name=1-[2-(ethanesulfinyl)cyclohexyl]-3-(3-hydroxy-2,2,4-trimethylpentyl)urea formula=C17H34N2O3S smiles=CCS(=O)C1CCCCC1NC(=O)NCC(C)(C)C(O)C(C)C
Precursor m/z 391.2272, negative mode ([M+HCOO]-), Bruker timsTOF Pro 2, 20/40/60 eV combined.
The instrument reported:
> 30 %: 345.222 [C17H33N2O3S-] | 5–30 %: 113.098 [C7H13O-] / 170.119 [C9H16NO2-] / 187.145 [C9H19N2O2-] / 267.207 [C15H27N2O2-] / 391.228
CCS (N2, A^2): 194.0
